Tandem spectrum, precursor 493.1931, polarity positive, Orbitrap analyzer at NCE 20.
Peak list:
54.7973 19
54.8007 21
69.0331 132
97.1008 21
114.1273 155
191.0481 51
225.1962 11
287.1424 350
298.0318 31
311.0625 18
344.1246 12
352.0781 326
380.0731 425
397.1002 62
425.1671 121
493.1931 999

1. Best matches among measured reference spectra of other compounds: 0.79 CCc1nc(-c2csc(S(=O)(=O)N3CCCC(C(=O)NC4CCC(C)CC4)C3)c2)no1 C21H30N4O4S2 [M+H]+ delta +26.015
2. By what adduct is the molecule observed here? [M+H]+
3. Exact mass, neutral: 492.1865
4. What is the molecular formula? C23H32N4O4S2
5. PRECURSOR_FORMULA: C23H33N4O4S2+
6. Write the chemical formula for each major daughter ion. 380.0731 C16H18N3O4S2+; 352.0781 C15H18N3O3S2+; 287.1424 C13H23N2O3S+
7. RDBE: 10
8. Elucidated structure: S(=O)(=O)(c1cc(-c2noc(C3CC3)n2)sc1C)N1CCC(C(=O)NC2CCC(C)CC2)CC1
